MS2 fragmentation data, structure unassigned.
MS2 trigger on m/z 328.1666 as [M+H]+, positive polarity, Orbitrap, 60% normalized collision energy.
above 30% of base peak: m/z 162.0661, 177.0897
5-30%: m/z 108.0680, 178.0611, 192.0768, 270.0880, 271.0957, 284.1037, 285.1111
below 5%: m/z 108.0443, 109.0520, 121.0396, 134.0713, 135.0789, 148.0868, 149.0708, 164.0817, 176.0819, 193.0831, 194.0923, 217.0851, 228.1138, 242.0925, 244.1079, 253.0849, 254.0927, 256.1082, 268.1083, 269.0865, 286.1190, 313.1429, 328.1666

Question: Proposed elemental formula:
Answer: C18H21N3O3
Question: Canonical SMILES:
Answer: CCCOc1cccc(Oc2cc3c(cc2N)n(C)c(=O)n3C)c1
